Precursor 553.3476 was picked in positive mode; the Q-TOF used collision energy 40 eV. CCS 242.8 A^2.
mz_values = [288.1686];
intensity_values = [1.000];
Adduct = [2M+Na]+
Formula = C14H23N3O2
Fragments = 288.1686 C14H23N3NaO2+
